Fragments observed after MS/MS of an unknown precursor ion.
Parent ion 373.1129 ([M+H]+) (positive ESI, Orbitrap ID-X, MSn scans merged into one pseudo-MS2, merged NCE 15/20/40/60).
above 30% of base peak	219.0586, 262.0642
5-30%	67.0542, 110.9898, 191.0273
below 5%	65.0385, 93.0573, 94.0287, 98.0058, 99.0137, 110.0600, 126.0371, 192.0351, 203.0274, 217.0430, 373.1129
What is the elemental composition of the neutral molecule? C18H17FN4O2S. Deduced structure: O=C(Nc1ccc(F)cc1)N1CCC(c2nnc(-c3ccco3)s2)CC1.
